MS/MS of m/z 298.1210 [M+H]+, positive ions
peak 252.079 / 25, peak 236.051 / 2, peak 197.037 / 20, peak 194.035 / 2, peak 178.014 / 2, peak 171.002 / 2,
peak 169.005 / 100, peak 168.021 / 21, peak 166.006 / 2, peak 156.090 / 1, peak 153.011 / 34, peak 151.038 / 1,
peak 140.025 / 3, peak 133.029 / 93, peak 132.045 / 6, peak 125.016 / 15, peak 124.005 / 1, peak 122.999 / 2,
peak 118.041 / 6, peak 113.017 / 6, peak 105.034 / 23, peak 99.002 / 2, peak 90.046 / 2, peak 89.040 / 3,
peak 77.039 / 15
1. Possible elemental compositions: C15H20ClNO3 (+1.9 ppm), C14H17F2N3S (+8.7 ppm), C11H24NO4PS (-8.9 ppm), C9H18F2N5O2P (-9.7 ppm); 31 CHNOPSFCl formulas within 10 ppm
2. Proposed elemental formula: C15H20ClNO3
3. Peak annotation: 169.005 C8H6ClO2+, 153.011 C8H6ClO+, 133.029 C8H5O2+
4. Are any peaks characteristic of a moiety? 125.016 = chlorobenzyl; 105.034 = benzoyl; 77.039 = phenyl
5. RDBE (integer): 6
6. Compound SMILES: CCOC(=O)c1cc(CNC(=O)C(C)(C)C)ccc1Cl
7. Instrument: Bruker timsTOF Pro 2
8. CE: 40 eV
9. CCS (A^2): 244.6
